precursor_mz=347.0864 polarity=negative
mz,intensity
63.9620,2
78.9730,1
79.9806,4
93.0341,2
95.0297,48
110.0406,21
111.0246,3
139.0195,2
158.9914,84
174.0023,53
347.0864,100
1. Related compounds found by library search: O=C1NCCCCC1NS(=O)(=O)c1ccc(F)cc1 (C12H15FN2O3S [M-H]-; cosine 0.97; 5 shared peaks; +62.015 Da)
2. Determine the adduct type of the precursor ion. [M-H]-
3. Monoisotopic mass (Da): 348.0944
4. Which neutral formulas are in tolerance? C20H13F5 (-0.2 ppm), C13H21F4O2PS (+0.2 ppm), C17H17FN2O3S (-2.1 ppm); 57 CHNOPSFCl formulas within 5 ppm
5. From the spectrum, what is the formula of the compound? C17H17FN2O3S
6. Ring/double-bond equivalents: 10
7. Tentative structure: O=C1CCC(NS(=O)(=O)c2ccc(F)cc2)C(c2ccccc2)N1
8. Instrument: Orbitrap ID-X
9. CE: stepped or merged NCE 20/45/60
